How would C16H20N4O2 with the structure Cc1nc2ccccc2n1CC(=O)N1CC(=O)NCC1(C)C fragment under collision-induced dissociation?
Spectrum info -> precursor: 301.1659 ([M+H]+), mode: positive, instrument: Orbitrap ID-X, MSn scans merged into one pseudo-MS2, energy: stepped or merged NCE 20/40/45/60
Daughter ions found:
over 30% at m/z 131.0603; 145.0760; 146.0838; 173.0710; 202.0975; 301.1660.
5 to 30% at m/z 65.0385; 84.0807; 92.0494; 95.0491; 104.0494; 123.0915.
